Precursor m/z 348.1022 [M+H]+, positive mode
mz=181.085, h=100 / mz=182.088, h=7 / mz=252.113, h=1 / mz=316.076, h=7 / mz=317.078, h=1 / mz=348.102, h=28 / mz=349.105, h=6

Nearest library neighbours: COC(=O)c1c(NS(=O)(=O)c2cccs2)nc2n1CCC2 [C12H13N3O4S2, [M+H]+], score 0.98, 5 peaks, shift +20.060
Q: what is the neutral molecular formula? C16H17N3O4S
What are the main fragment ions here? 316.076 C15H14N3O3S+
Which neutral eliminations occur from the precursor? CH4O (methanol) to 316.076
What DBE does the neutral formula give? 10
Propose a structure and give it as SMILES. C=Cc1ccc(S(=O)(=O)Nc2nc3n(c2C(=O)OC)CCC3)cc1
Instrument: Bruker timsTOF Pro 2
CE: 20 eV
Collision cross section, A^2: 181.2
